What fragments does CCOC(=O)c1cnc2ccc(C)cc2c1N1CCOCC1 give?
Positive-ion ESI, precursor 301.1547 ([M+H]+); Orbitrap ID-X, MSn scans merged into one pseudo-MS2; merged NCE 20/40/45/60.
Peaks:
301.155: 61.5% [C17H21N2O3+]
273.123: 5.2% [C15H17N2O3+]
229.134: 100.0% [C14H17N2O+]
185.107: 17.1% [C12H13N2+]
171.092: 4.8% [C11H11N2+]
170.084: 12.7% [C11H10N2+]
169.076: 17.2% [C11H9N2+]
168.068: 6.1% [C11H8N2+]
158.096: 5.1% [C11H12N+]
158.084: 5.6% [C10H10N2+]
157.088: 7.8% [C11H11N+]
156.068: 2.3% [C10H8N2+]
144.081: 11.7% [C10H10N+]
143.073: 6.0% [C10H9N+]
140.049: 2.3% [C10H6N+]
115.054: 3.5%
91.054: 2.1%
